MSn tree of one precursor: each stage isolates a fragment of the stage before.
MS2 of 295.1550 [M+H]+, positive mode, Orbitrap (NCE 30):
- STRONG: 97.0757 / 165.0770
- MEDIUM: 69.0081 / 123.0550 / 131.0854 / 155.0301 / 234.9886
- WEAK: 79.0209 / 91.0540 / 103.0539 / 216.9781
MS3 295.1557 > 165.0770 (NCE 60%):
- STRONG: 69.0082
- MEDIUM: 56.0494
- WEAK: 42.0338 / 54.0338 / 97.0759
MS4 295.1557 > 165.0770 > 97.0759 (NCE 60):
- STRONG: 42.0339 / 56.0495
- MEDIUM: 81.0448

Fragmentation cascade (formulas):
C17H19N4O+ -(C10H10)-> C7H9N4O+ -(C2N2O)-> C5H9N2+
FORMULA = C17H18N4O
SMILES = Cc1cnn(C)c1-c1nc(C2(c3ccccc3)CCC2)no1
